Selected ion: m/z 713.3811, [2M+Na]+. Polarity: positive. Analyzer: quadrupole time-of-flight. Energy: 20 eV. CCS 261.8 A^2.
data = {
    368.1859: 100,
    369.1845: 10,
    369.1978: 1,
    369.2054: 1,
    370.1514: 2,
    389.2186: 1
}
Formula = C18H24FN5O
Precursor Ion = C36H48F2N10NaO2+
Fragments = 368.1859 C18H24FN5NaO+
Rdbe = 9
